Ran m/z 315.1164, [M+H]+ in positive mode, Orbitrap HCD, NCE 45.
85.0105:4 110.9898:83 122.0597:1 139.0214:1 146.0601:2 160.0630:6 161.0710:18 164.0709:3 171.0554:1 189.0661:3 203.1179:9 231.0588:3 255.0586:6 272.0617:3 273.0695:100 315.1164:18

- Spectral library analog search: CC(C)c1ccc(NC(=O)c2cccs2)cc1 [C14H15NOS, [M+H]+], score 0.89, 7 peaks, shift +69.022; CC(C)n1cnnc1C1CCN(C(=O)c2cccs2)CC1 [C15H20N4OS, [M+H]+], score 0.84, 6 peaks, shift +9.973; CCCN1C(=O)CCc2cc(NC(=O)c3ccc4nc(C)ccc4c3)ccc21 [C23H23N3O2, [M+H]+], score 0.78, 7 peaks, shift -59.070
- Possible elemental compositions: C17H18N2O2S (+0.7 ppm), C25H14 (-1.4 ppm), C15H20FO4P (+2.5 ppm); 26 CHNOPSFCl formulas within 5 ppm
- From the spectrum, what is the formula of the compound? C17H18N2O2S
- What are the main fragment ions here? 273.0695 C14H13N2O2S+; 255.0586 C14H11N2OS+; 203.1179 C12H15N2O+; 189.0661 C10H9N2O2+; 161.0710 C9H9N2O+; 160.0630 C9H8N2O+; 110.9898 C5H3OS+; 85.0105 C4H5S+
- DBE: 10
- Give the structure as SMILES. CCCN1C(=O)CCc2cc(NC(=O)c3cccs3)ccc21
